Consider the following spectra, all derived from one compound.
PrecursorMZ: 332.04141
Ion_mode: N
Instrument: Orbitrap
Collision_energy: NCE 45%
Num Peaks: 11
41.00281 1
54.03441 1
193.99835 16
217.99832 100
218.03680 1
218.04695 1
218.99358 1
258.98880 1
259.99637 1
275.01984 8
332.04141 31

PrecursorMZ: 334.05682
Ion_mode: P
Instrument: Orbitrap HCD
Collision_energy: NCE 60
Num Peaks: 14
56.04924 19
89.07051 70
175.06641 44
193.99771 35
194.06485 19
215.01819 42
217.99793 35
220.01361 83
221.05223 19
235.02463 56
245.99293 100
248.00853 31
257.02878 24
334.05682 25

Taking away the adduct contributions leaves 333.0487 from 332.04141 as [M-H]-, 333.0495 from 334.05682 as [M+H]+.
Anyone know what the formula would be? C13H11ClF3N3O2
Label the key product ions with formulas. from the [M-H]- precursor, 193.99835 C7H4ClF3N-
Structure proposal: Cn1c(Nc2ccc(Cl)c(C(F)(F)F)c2)cc(=O)n(C)c1=O
